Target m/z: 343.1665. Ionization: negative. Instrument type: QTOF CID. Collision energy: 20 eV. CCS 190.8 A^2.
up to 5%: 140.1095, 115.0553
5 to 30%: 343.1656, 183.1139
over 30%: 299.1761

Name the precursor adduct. [M-H]-. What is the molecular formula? C19H24N2O4. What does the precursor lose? CO2 (carbon dioxide) to 299.1761. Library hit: 3-[2-(2-oxoazocan-1-yl)acetamido]-2,3-dihydro-1H-indene-1-carboxylic acid. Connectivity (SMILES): O=C(CN1CCCCCCC1=O)NC1CC(C(=O)O)c2ccccc21.
